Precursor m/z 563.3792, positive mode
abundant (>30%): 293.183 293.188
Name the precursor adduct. [2M+Na]+. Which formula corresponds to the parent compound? C14H26N2O3. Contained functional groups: urea. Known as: 1-(3-methyloxan-3-yl)-3-[(1s,3s)-3-(propan-2-yloxy)cyclobutyl]urea. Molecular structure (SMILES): CC(C)OC1CC(NC(=O)NC2(C)CCCOC2)C1. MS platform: Bruker timsTOF Pro 2. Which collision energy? 40 eV. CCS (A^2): 232.4.
